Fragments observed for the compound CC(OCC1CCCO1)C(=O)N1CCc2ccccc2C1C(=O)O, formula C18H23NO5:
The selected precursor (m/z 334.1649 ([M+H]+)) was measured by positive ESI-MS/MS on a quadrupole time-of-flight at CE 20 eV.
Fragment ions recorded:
Major (30-100%) at m/z 334.165 [C18H24NO5+] / 288.160 [C17H22NO3+] / 178.087 [C10H12NO2+] / 132.081 [C9H10N+] / 129.092 [C7H13O2+] / 85.066 [C5H9O+].
Moderate (5-30%) at m/z 316.155 [C18H22NO4+] / 260.165 [C16H22NO2+] / 250.108 [C13H16NO4+] / 232.098 [C13H14NO3+] / 204.103 [C12H14NO2+] / 176.071 [C10H10NO2+].
Minor (0-5%) at m/z 160.076 [C10H10NO+] / 101.060 [C5H9O2+] / 67.055 [C5H7+].
